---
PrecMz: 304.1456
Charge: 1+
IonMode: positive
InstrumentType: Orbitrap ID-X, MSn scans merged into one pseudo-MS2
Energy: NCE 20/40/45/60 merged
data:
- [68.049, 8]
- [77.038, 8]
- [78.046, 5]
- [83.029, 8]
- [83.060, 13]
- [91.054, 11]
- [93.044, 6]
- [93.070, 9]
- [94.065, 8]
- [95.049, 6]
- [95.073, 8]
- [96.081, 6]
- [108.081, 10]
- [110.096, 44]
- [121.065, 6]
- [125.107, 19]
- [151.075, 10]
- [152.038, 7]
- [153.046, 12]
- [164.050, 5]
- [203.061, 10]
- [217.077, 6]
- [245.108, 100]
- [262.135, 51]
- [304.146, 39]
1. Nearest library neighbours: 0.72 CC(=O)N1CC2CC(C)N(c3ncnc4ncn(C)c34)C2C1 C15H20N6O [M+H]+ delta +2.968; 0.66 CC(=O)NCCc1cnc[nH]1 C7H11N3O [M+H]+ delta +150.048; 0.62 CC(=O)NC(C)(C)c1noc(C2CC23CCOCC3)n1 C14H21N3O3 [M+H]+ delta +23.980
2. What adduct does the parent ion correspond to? [M+H]+
3. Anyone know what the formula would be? C16H18FN3O2
4. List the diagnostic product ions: 77.038 = phenyl
5. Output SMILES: CC(=O)N1CC2CC(C)N(c3nc4ccc(F)cc4o3)C2C1
